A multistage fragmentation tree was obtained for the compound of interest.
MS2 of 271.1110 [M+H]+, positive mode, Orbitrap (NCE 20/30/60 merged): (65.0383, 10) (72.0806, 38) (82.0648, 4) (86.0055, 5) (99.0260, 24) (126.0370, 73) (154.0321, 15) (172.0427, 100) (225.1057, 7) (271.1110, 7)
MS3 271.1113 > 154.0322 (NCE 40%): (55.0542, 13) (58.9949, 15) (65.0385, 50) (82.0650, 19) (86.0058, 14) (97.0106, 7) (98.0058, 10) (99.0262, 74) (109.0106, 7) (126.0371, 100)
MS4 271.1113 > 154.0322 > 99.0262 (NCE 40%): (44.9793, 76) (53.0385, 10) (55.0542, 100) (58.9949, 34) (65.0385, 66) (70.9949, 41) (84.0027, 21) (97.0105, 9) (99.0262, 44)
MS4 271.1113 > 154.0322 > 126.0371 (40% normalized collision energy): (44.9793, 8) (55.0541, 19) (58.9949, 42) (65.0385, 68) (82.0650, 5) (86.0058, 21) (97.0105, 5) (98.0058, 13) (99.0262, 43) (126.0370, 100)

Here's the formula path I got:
C12H19N2O3S+ -(C5H11NO2)-> C7H8NOS+ -(C2HNO)-> C5H7S+
C12H19N2O3S+ -(C5H11NO2)-> C7H8NOS+ -(CO)-> C6H8NS+
{"formula": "C12H18N2O3S", "smiles": "CCCN(CC(=O)O)C(=O)c1ncsc1C(C)C"}
